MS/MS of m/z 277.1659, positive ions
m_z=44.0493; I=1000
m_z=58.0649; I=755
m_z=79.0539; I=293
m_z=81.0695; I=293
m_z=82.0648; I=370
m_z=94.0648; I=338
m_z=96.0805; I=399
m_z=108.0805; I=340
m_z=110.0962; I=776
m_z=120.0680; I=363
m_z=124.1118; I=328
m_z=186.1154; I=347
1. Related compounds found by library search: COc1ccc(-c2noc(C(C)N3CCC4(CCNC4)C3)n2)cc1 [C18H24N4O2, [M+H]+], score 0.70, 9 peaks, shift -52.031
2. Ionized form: [M+H]+
3. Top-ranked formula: C14H20N4O2
4. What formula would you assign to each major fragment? 110.0962 C7H12N+; 96.0805 C6H10N+; 82.0648 C5H8N+; 58.0649 C3H8N+; 44.0493 C2H6N+
5. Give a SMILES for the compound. Cc1nc(N2CC3CCN(C)CC3C2)ccc1[N+](=O)[O-]
6. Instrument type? Orbitrap ID-X
7. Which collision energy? NCE 60
